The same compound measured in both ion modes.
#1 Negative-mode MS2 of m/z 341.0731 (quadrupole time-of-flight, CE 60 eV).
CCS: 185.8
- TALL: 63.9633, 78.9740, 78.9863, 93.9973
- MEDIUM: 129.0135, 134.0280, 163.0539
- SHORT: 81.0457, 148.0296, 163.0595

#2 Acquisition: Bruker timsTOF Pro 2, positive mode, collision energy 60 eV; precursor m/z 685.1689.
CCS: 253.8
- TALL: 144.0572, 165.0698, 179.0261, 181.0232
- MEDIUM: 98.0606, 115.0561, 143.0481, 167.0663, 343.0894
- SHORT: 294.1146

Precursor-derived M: 342.0804 from 341.0731 as [M-H]-, 342.0808 from 685.1689 as [2M+H]+.
1. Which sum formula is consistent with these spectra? C15H19ClN2O3S
2. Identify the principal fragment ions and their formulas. from the [2M+H]+ precursor, 179.0261 C10H8ClO+, 98.0606 C5H8NO+
3. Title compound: N-{1-[2-(4-chlorophenyl)cyclopropanecarbonyl]pyrrolidin-3-yl}methanesulfonamide
4. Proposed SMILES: CS(=O)(=O)NC1CCN(C(=O)C2CC2c2ccc(Cl)cc2)C1
